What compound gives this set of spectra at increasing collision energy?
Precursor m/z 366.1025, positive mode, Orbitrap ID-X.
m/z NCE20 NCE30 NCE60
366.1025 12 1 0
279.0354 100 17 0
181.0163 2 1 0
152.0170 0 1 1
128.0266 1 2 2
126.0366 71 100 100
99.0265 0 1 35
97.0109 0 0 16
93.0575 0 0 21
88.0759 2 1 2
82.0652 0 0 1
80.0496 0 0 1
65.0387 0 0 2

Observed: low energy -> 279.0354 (C13H12ClN2OS+) base peak; high energy -> 126.0366 (C6H8NS+) base peak.
How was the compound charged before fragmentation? [M+H]+. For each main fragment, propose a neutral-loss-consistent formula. 279.0354 C13H12ClN2OS+; 126.0366 C6H8NS+; 99.0265 C5H7S+; 97.0109 C5H5S+; 93.0575 C6H7N+. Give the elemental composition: C17H20ClN3O2S. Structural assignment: O=C(NCC(c1cccs1)N1CCOCC1)Nc1cccc(Cl)c1.
